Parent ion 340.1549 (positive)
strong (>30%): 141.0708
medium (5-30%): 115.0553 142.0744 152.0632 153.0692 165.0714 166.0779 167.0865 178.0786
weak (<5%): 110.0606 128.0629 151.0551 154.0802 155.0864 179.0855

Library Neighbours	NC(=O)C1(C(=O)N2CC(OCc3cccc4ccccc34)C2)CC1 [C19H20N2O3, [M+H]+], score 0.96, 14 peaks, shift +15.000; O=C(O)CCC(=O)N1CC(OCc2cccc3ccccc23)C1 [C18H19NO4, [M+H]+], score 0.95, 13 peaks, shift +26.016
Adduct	[M+H]+
Candidate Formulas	C20H21NO4 (+1.7 ppm), C11H26N5O3PS (-5.2 ppm), C18H18FN5O (-5.6 ppm), C15H27F2NOS2 (-7.6 ppm); 46 CHNOPSFCl formulas within 10 ppm
Formula	C20H21NO4
Fragments	165.0714 C13H9+, 152.0632 C12H8+, 141.0708 C11H9+
Rdbe	11
Smiles	O=C(O)C1CC(C(=O)N2CC(OCc3cccc4ccccc34)C2)C1
Instrument	Bruker timsTOF Pro 2
Collision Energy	60 eV
Ccs	182.8
